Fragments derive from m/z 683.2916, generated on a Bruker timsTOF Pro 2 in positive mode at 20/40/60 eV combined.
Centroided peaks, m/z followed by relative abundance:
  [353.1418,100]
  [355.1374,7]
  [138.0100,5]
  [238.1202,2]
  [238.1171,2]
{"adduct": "[2M+Na]+", "formula": "C17H22N4OS", "smiles": "C=CCN(CCc1ccccc1)C(=O)C(C)Sc1nncn1C"}
